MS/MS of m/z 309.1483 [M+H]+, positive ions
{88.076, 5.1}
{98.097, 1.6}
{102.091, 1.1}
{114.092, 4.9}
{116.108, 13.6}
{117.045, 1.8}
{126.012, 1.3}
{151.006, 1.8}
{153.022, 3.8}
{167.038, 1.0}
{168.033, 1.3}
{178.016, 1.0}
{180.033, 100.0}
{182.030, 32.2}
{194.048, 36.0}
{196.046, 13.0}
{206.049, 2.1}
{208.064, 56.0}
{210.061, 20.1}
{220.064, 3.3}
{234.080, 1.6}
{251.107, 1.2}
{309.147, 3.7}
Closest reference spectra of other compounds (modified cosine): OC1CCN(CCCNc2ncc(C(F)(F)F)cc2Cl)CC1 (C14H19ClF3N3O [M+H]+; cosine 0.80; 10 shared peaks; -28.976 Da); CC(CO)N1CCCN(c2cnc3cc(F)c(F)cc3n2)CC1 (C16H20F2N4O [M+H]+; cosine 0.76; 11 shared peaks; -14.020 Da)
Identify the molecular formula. C15H21ClN4O
Identify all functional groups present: alcohol; tertiary amine; nitrile; pyridine; aryl chloride
Putative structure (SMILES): Cc1c(Cl)cnc(N2CCCN(C(C)CO)CC2)c1C#N
Instrument: Bruker timsTOF Pro 2
CE: 40 eV
CCS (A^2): 167.6
